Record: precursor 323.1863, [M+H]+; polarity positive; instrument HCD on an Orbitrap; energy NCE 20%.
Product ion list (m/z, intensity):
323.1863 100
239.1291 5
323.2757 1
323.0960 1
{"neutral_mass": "322.1794", "formula": "C19H22N4O", "fragments": "239.1291 C14H15N4+", "smiles": "Cc1nc2c(-c3ccccc3)cnn2c(NCC2CCCO2)c1C"}
